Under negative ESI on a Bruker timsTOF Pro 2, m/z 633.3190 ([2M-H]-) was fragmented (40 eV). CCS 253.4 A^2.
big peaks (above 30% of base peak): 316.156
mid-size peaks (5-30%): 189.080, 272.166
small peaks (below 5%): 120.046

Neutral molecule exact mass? 317.1627. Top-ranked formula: C18H23NO4. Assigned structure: O=C(O)C1(C(=O)NCc2ccc(OC3CCCCC3)cc2)CC1.
